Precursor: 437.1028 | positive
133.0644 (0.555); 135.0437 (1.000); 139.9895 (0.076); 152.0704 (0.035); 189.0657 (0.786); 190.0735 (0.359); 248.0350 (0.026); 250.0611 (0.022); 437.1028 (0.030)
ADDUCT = [M+H]+
NEUTRAL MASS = 436.0938
CANDIDATE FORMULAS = C20H22ClN2O5P (+0.1 ppm), C20H22ClFN4S2 (-0.7 ppm), C28H12N4O2 (-1.2 ppm), C19H21ClN4O4S (-3.9 ppm), C22H17ClN4O4 (+3.9 ppm); 154 CHNOPSFCl formulas within 5 ppm
FORMULA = C22H17ClN4O4
FRAGMENTS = 189.0657 C10H9N2O2+; 152.0704 C8H10NO2+; 139.9895 C6H3ClNO+; 135.0437 C8H7O2+
SMILES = COc1ccc(-c2nnc(COc3ccc(NC(=O)c4cccnc4Cl)cc3)o2)cc1
NAME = 2-CHLORO-N-(4-{[5-(4-METHOXYPHENYL)-1,3,4-OXADIAZOL-2-YL]METHOXY}PHENYL)PYRIDINE-3-CARBOXAMIDE
INSTRUMENT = Orbitrap ID-X
COLLISION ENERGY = NCE 30
